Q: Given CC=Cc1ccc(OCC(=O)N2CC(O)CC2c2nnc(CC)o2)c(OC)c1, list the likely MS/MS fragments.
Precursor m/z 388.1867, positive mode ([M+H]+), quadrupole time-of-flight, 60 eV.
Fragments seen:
s [> 30 %]:
162.068 [C8H8N3O+]
m [5–30 %]:
161.060 [C10H9O2+] 132.057 [C7H6N3+] 131.050 [C9H7O+] 117.071 [C9H9+] 115.054 [C9H7+] 104.062 [C8H8+] 91.055 [C7H7+] 86.060 [C4H8NO+]
w [≤ 5 %]:
149.060 [C9H9O2+] 135.044 [C8H7O2+] 121.065 [C8H9O+] 112.063 [C5H8N2O+] 107.050 [C7H7O+] 103.055 [C8H7+]
